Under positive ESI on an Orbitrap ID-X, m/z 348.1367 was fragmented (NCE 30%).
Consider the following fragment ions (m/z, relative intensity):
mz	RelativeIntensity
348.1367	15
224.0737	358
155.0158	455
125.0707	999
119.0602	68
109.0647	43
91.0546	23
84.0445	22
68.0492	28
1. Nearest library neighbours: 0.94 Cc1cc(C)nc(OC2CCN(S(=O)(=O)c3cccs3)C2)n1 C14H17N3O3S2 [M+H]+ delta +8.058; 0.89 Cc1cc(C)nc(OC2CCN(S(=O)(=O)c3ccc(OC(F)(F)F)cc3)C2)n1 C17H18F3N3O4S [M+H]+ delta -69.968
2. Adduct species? [M+H]+
3. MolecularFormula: C17H21N3O3S
4. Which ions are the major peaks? 224.0737 C11H14NO2S+; 155.0158 C7H7O2S+; 125.0707 C6H9N2O+; 119.0602 C7H7N2+
5. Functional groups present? sulfonamide, benzene ring, pyrrolidine, pyrimidine
6. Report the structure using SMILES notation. Cc1ccc(S(=O)(=O)N2CCC(Oc3cc(C)nc(C)n3)C2)cc1
